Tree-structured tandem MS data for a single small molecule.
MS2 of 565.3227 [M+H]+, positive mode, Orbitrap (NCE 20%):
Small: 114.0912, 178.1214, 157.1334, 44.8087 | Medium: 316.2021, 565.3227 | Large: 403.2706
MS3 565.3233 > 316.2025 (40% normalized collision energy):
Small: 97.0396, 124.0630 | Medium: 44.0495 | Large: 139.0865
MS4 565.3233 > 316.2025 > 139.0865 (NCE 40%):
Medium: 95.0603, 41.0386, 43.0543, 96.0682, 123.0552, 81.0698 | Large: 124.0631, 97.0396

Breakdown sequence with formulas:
C28H45N4O8+ -(C10H19NO6)-> C18H26N3O2+ -(C11H15NO)-> C7H11N2O+
Formula	C28H44N4O8
Name	Mizagliflozin
Smiles	Cc1cc(OCCCNCC(C)(C)C(N)=O)ccc1Cc1c(OC2OC(CO)C(O)C(O)C2O)n[nH]c1C(C)C
